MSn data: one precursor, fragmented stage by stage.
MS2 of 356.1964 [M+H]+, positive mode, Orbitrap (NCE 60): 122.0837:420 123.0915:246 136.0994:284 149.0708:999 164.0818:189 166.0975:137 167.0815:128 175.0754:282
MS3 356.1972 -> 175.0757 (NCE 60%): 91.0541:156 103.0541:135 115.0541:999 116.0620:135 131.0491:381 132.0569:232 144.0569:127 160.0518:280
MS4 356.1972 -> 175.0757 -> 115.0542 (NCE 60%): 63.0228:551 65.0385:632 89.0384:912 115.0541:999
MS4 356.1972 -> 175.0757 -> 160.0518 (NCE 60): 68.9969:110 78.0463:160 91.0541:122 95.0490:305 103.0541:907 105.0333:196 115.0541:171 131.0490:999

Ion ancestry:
C20H26N3O3+ -(C9H15N3O)-> C11H11O2+ -(C2H4O2)-> C9H7+
C20H26N3O3+ -(C9H15N3O)-> C11H11O2+ -(CH3)-> C10H8O2+
Neutral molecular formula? C20H25N3O3. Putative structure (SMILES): COc1ccc(C2CCCN2C(=O)c2cnc3n2CCCC3)c(OC)c1.
